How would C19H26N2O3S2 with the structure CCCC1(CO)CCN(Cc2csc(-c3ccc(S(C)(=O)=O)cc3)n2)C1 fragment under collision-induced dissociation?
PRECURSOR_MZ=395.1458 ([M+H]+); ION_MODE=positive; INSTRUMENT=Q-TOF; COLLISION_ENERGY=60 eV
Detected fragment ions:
252.016  100 [C11H10NO2S2+]; 182.028  97; 173.031  19; 161.030  10 [C9H7NS+]; 156.139  16 [C9H18NO+]; 112.113  14 [C7H14N+]; 70.996  71
Ion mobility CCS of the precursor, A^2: 203.2
